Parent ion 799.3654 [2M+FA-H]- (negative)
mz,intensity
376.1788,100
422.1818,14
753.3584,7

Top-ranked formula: C21H23N5O2
What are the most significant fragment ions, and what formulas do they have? 376.1788 C21H22N5O2-
Instrument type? Bruker timsTOF Pro 2
Collision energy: 20 eV
CCS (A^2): 258.4
